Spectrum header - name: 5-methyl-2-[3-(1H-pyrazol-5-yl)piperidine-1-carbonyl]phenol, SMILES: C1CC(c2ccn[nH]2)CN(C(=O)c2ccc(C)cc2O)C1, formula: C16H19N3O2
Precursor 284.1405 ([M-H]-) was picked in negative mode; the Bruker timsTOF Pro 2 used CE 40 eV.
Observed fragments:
81.046		16
105.035		4
106.053		2
107.050		10
121.078		13
132.046		22
148.088		4
150.056		20
150.104		100
CCS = 168.2
